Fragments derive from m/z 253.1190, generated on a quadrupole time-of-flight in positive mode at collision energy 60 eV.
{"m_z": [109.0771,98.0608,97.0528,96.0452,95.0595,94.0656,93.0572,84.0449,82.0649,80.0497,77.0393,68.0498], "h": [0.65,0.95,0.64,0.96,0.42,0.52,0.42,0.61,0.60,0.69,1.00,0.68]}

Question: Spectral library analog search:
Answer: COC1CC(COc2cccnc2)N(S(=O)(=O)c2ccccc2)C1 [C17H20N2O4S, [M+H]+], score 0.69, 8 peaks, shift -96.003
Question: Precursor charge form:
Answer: [M+H]+
Question: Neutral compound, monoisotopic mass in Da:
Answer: 252.1110
Question: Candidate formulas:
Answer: C12H16N2O4 (+2.8 ppm), C10H18F2N2OS (+3.7 ppm), C12H19ClF2O (+9.8 ppm); 15 CHNOPSFCl formulas within 10 ppm
Question: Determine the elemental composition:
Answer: C12H16N2O4
Question: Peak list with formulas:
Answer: 109.0771 C6H9N2+, 98.0608 C5H8NO+, 97.0528 C5H7NO+, 96.0452 C5H6NO+, 84.0449 C4H6NO+, 82.0649 C5H8N+, 80.0497 C5H6N+, 68.0498 C4H6N+
Question: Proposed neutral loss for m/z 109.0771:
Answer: C6H8O4
Question: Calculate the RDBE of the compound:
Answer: 6
Question: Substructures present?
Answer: carboxylic acid, amide
Question: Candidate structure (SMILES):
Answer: Cc1nc(C)c(C(=O)N(CCC(=O)O)C2CC2)o1
